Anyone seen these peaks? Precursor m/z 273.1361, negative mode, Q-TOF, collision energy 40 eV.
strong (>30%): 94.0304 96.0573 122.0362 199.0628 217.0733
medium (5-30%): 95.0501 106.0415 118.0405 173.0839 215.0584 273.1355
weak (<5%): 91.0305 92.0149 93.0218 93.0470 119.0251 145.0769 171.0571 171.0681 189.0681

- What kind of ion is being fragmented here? [M-H]-
- Which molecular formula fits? C14H18N4O2
- Best-matching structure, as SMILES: Cc1cc(NC(=O)c2cccnc2O)n(C(C)(C)C)n1
- Exam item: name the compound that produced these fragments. N-(1-tert-butyl-3-methyl-1H-pyrazol-5-yl)-2-hydroxypyridine-3-carboxamide
